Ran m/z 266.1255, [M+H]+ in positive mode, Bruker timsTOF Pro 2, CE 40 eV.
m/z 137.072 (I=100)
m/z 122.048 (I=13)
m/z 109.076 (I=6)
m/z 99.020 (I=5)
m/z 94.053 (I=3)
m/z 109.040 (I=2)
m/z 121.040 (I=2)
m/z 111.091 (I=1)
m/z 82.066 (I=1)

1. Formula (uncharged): C11H15N5O3
2. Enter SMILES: CCc1c(C(=O)N(C)Cc2noc(O)n2)cnn1C
